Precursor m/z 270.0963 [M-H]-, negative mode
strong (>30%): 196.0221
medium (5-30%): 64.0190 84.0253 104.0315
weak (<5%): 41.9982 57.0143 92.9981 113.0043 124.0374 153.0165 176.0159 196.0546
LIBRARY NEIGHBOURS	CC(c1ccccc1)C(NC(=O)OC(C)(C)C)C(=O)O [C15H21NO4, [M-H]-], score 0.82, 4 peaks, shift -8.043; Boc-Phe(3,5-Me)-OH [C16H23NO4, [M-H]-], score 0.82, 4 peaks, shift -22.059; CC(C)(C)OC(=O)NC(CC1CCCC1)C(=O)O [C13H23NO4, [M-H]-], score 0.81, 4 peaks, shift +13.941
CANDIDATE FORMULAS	C10H16F3NO4 (+1.6 ppm), C16H17NOS (+1.8 ppm), C6H15F2N7OS (+3.3 ppm), C11H12F3N5 (-3.3 ppm); 10 CHNOPSFCl formulas within 5 ppm
FORMULA	C10H16F3NO4
FRAGMENTS	196.0221 C6H5F3NO3-; 176.0159 C6H4F2NO3-; 104.0315 C4H4F2N-
SMILES	CC(C)(C)OC(=O)NC(CCC(F)(F)F)C(=O)O
INSTRUMENT	Orbitrap ID-X
COLLISION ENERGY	merged NCE 15/20/60
